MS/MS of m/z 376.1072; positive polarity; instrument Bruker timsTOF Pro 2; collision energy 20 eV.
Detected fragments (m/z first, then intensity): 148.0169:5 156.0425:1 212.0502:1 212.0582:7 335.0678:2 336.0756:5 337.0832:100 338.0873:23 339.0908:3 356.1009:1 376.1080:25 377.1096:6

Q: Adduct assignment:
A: [M+Na]+
Q: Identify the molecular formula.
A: C19H16FN3O3
Q: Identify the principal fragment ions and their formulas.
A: 337.0832 C16H13FN3NaO3+, 336.0756 C16H12FN3NaO3+, 148.0169 C6H4FNNaO+
Q: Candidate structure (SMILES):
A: C#CCOc1ccc(F)cc1NCc1nnc(-c2ccccc2OC)o1
Q: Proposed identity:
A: 5-fluoro-N-{[5-(2-methoxyphenyl)-1,3,4-oxadiazol-2-yl]methyl}-2-(prop-2-yn-1-yloxy)aniline
